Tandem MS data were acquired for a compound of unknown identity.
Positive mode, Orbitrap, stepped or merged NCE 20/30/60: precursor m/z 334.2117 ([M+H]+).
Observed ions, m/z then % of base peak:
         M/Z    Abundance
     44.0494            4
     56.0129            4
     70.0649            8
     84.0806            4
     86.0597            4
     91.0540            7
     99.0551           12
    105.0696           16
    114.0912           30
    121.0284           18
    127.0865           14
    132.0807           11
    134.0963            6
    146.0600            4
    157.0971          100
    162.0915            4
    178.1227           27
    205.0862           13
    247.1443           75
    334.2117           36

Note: [M+H]+ assumed; M = 334.2117 - 1.0073 = 333.2044 Da.
Exam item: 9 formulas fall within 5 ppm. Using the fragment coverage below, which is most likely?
C12H28N7O2P +0.6 ppm, 86%
C11H24FN9O2 +2.2 ppm, 86%
C18H27N3O3 -2.5 ppm, 100%
C11H27N9OS -4.5 ppm, 90%
Fragment-based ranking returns C18H27N3O3; error = -2.5 ppm, RDBE = 7.
Annotated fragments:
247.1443 C14H19N2O2+, loss of morpholine (C4H9NO)
178.1227 C11H16NO+, loss of C7H12N2O2
157.0971 C7H13N2O2+, loss of C11H15NO
114.0912 C6H12NO+, loss of C12H16N2O2
105.0696 C8H9+, loss of C10H19N3O3
Which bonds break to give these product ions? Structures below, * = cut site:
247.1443 *CCNC(=O)N1CCCOC(c2ccccc2)C1
178.1227 *N1CCCOC(c2ccccc2)C1
157.0971 *C(=O)NCCN1CCOCC1
114.0912 *CCN1CCOCC1
Output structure O=C(NCCN1CCOCC1)N1CCCOC(c2ccccc2)C1, formula C18H27N3O3.
